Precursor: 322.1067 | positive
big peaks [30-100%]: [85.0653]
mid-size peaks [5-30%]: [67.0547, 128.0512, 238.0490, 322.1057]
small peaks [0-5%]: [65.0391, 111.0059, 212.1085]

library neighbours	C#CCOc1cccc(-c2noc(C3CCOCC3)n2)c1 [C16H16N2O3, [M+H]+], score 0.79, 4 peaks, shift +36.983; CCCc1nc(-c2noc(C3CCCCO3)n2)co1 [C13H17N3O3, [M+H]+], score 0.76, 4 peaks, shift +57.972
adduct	[M+H]+
formula	C14H15F4NO3
fragments	238.0490 C9H8F4NO2+; 85.0653 C5H9O+; 67.0547 C5H7+
groups	amide, benzene ring, trifluoromethyl, aryl fluoride
smiles	O=C(CC(F)(F)F)Nc1cc(F)ccc1OCC1CCCO1
name	3,3,3-trifluoro-N-{5-fluoro-2-[(oxolan-2-yl)methoxy]phenyl}propanamide
instrument	Bruker timsTOF Pro 2
collision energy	20/40/60 eV combined
ccs	162.8
